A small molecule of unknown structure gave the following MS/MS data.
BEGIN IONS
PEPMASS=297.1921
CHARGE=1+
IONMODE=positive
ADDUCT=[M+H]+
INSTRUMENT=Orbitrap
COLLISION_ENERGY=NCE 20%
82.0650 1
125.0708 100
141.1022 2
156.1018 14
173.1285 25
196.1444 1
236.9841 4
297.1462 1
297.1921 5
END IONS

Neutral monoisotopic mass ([M+H]+): 297.1921 - 1.0073 = 296.1848 Da
With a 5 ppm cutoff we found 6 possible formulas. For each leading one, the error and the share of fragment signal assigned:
C14H24N4O3 -0.1 ppm, 97%
C12H26F2N4S +0.7 ppm, 1%
C8H25N8O2P +3.4 ppm, 30%
C11H25FN4O4 -3.9 ppm, 17%
Record: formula C14H24N4O3; mass accuracy -0.1 ppm; RDBE 5; chosen by fragment support.
Fragment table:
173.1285 C8H17N2O2+, loss of C6H8N2O
156.1018 C8H14NO2+, loss of C6H11N3O
125.0708 C6H9N2O+, loss of C8H16N2O2
Fragment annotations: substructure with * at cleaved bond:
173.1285 *NC(=O)CC1CCN(OC)CC1
156.1018 *C(=O)CC1CCN(OC)CC1
125.0708 *C(C)c1nn(C)cc1O
This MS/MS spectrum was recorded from CON1CCC(CC(=O)NC(C)c2nn(C)cc2O)CC1, which has the formula C14H24N4O3.
